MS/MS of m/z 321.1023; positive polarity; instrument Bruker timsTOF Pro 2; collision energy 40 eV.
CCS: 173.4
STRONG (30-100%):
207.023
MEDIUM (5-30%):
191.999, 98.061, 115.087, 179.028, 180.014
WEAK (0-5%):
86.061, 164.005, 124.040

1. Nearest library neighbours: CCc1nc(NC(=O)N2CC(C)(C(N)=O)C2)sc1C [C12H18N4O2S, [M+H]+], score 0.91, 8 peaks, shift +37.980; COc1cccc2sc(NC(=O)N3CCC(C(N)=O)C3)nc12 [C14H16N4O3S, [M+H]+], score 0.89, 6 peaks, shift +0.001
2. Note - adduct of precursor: [M+H]+
3. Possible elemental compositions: C9H19F3N4OS2 (-0.7 ppm), C14H16N4O3S (+2.2 ppm), C9H17ClN8OS (+4.9 ppm), C8H16ClF3N6O2 (-7.8 ppm); 75 CHNOPSFCl formulas within 10 ppm
4. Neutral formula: C14H16N4O3S
5. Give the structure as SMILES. COc1ccc2nc(NC(=O)N3CCC(C(N)=O)C3)sc2c1
